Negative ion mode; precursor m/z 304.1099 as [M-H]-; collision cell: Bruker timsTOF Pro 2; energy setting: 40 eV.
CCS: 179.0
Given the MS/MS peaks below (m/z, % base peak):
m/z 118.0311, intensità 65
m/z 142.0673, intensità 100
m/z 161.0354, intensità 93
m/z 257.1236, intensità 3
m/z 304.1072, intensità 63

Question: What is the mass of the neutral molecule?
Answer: 305.1164
Question: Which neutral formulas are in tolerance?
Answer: C12H21Cl2N5 (-0.7 ppm), C18H15N3O2 (+2.5 ppm), C17H20ClNO2 (-3.5 ppm), C12H17F2N3O4 (-5.0 ppm), C7H21ClFN7OS (-9.5 ppm); 37 CHNOPSFCl formulas within 10 ppm
Question: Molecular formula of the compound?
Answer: C18H15N3O2
Question: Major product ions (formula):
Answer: 161.0354 C8H5N2O2-; 142.0673 C10H8N-; 118.0311 C7H4NO-
Question: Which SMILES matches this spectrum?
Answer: Cc1ccc2cc(C(=O)Nc3ccc(C(N)=O)cc3)ccc2n1
